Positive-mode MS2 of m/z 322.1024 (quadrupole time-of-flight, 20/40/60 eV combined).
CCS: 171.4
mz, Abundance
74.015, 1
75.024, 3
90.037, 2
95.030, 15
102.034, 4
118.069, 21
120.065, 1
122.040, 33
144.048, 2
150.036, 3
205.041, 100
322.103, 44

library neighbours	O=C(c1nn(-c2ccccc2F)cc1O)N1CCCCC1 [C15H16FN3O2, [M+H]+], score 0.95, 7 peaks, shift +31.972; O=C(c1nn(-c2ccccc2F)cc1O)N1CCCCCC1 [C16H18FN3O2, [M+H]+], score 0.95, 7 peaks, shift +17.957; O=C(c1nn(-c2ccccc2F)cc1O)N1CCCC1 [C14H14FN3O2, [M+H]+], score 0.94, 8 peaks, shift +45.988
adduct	[M+H]+
neutral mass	321.0947
formula	C15H16FN3O2S
fragments	205.041 C10H6FN2O2+; 118.069 C5H12NS+; 95.030 C6H4F+
smiles	O=C(c1nn(-c2ccccc2F)cc1O)N1CCCSCC1
